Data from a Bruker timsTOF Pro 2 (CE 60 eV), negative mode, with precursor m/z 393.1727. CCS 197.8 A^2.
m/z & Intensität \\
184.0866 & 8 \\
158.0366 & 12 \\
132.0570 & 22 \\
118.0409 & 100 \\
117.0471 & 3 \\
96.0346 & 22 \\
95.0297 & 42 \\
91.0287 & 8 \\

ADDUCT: [M-H]-
CANDIDATE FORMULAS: C22H23FN4O2 (-1.3 ppm), C17H23F5N4O (+2.0 ppm), C19H24F2N4O3 (-4.2 ppm), C12H27ClN10OS (+5.4 ppm), C13H28ClN8O2P (+9.7 ppm); 96 CHNOPSFCl formulas within 10 ppm
FORMULA: C22H23FN4O2
SMILES: N#Cc1cccnc1NC1CCOC1C1CCN(C(=O)c2ccccc2F)CC1
